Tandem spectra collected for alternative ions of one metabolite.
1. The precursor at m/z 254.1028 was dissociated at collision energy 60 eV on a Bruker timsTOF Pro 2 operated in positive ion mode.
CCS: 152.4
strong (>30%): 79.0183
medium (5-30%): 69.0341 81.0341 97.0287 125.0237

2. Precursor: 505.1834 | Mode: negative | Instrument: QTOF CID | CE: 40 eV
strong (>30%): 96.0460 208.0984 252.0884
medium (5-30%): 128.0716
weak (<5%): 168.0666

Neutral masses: 253.0955 from 254.1028 as [M+H]+; 253.0953 from 505.1834 as [2M-H]-.
1. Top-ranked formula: C12H15NO5
2. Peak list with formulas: from the [M+H]+ precursor, 125.0237 C6H5O3+; 97.0287 C5H5O2+; 81.0341 C5H5O+; 79.0183 C5H3O+; 69.0341 C4H5O+
3. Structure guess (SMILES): O=C(CC1CCOC1)NCc1ccc(C(=O)O)o1
